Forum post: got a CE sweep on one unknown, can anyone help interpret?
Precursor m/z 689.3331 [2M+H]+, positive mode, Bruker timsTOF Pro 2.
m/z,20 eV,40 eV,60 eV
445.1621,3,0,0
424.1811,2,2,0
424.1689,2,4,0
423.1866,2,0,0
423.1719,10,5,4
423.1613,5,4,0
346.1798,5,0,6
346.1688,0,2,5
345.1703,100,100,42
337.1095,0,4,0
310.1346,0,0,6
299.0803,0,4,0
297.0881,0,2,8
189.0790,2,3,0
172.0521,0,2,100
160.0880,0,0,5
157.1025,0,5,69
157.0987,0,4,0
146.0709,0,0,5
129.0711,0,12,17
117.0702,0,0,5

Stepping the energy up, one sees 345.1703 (C21H21N4O+) lose its lead to 172.0521 (C9H6N3O+).
Fragments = 345.1703 C21H21N4O+; 172.0521 C9H6N3O+; 157.1025 C12H13+; 129.0711 C10H9+
Formula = C21H20N4O
Smiles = O=C(NCC1CC12CCc1ccccc12)c1cccc(-n2cncn2)c1
Name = N-({2',3'-dihydrospiro[cyclopropane-1,1'-inden]-3-yl}methyl)-3-(1H-1,2,4-triazol-1-yl)benzamide
